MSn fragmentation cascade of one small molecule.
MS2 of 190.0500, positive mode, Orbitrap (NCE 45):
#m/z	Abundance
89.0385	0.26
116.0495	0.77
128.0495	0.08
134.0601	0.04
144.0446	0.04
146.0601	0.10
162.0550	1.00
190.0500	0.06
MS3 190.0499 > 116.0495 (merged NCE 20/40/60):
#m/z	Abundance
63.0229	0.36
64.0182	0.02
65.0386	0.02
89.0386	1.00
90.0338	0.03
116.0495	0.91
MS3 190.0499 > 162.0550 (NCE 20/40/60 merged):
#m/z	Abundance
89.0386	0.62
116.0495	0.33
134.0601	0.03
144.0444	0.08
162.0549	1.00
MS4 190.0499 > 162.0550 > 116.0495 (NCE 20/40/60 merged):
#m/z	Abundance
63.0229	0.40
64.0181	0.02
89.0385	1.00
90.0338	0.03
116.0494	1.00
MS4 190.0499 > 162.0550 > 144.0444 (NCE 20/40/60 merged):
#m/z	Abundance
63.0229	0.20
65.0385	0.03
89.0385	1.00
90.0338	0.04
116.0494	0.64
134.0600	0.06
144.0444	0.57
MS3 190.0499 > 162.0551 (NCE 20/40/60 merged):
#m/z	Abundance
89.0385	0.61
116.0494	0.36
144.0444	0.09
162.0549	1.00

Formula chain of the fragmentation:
C10H8NO3+ -(C2H2O3)-> C8H6N+
C10H8NO3+ -(CO)-> C9H8NO2+ -(CH2O2)-> C8H6N+
C10H8NO3+ -(CO)-> C9H8NO2+ -(H2O)-> C9H6NO+
- Adduct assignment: [M+H]+
- What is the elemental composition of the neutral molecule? C10H7NO3
- Tentative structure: O=C(O)c1ncc2ccccc2c1O
